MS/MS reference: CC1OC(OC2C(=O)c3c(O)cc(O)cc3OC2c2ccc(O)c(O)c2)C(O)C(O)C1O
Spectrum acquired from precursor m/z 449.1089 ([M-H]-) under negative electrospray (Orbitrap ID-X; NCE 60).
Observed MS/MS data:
Mass|rel. int.|assignment
151.004|1.00|C7H3O4-
152.012|0.53|C7H4O4-
107.014|0.47|C6H3O2-
151.040|0.47|C8H7O3-
125.025|0.42|C6H5O3-
150.033|0.40|C8H6O3-
285.042|0.31|C15H9O6-
65.003|0.25|C4HO-
178.999|0.17|C8H3O5-
123.045|0.13|C7H7O2-
83.014|0.12|C4H3O2-
175.040|0.10|C10H7O3-
